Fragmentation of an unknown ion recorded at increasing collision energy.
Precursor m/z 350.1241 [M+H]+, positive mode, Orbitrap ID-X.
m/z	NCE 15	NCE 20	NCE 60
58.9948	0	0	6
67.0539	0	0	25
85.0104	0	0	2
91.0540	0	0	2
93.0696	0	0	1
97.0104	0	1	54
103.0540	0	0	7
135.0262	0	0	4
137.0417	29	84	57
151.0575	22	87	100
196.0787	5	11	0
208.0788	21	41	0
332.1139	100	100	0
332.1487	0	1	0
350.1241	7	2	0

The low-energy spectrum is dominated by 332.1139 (C18H22NOS2+), the high-energy spectrum by 151.0575 (C9H11S+).
FORMULA	C18H23NO2S2
SMILES	CC(O)(CNC(=O)C1(c2cccs2)CCCC1)Cc1ccsc1
